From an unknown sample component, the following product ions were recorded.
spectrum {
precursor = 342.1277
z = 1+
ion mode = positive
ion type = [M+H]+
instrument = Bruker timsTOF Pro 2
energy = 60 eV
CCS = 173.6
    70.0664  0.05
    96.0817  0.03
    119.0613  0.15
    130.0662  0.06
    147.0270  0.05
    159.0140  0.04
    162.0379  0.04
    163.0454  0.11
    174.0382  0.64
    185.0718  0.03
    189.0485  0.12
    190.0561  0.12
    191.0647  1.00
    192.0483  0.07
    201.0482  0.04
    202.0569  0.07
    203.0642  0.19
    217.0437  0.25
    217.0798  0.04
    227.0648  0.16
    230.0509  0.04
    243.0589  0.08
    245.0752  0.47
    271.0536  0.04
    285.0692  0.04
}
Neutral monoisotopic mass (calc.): 341.1198. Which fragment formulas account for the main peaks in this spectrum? 245.0752 C13H13N2OS+; 191.0647 C10H11N2S+; 174.0382 C10H8NS+. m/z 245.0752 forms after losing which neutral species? C5H7NO. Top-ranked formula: C18H19N3O2S. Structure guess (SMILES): Cc1csc(-c2cccc(NC(=O)C3CC(=O)N(C4CC4)C3)c2)n1. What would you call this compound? 1-cyclopropyl-N-[3-(4-methyl-1,3-thiazol-2-yl)phenyl]-5-oxopyrrolidine-3-carboxamide.
